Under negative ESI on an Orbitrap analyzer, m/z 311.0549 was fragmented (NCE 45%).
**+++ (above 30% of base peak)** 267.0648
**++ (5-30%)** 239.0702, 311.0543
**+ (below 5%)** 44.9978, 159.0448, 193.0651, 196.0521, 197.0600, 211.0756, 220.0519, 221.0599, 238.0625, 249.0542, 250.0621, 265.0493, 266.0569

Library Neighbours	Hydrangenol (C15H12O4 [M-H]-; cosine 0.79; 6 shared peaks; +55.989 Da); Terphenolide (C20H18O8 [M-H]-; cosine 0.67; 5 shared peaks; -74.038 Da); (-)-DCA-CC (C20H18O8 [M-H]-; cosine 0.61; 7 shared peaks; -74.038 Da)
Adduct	[M-H]-
Candidate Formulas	C7H13ClF4N4O3 (+3.0 ppm), C11H17ClO8 (+3.1 ppm), C17H12O6 (-3.9 ppm), C7H16ClF3N4O2S (-4.1 ppm); 39 CHNOPSFCl formulas within 5 ppm
Formula	C17H12O6
Fragments	267.0648 C16H11O4-; 266.0569 C16H10O4-; 239.0702 C15H11O3-
Class	Naphthalenes / Naphthalenecarboxylic acids and derivatives
Groups	carboxylic acid; phenol; benzene ring
Smiles	Oc1cc2c(-c3ccc(O)c(O)c3)cc(C(=O)O)cc2cc1O
Name	KS IV
